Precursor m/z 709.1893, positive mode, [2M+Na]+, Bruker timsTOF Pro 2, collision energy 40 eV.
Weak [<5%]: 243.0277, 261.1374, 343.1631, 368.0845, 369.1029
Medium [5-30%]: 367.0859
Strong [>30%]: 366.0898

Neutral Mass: 343.0991
Formula: C17H17N3O3S
